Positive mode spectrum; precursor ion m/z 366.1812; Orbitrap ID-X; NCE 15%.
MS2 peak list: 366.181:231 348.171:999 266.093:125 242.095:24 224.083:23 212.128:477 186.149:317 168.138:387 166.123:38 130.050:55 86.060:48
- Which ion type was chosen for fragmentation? [M+H]+
- Monoisotopic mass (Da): 365.1751
- Which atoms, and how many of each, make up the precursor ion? C18H25FN3O4+
- Peak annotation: 348.171 C18H23FN3O3+, 212.128 C11H18NO3+, 168.138 C10H18NO+
- Formula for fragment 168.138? C10H18NO+
- Parent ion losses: H2O (water) to 348.171
- Chemical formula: C18H24FN3O4
- Hydrogen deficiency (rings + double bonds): 8
- Does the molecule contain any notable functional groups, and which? amide, alcohol, urea, benzene ring, morpholine, aryl fluoride
- Canonical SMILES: NC(=O)c1cc(NC(=O)N2CCOCC2C2CCCCC2O)ccc1F
